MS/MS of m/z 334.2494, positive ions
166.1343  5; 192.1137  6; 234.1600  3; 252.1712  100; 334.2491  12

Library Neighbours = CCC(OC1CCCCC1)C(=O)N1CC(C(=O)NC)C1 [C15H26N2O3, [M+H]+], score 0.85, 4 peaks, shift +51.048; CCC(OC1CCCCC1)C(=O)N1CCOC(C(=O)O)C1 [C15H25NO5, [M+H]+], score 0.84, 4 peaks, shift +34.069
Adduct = [M+H]+
Formula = C19H31N3O2
Smiles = CCC(OC1CCCCC1)C(=O)N1CCC(Cc2cnn(C)c2)C1
Instrument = Bruker timsTOF Pro 2
Collision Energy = 20 eV
Ccs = 179.1
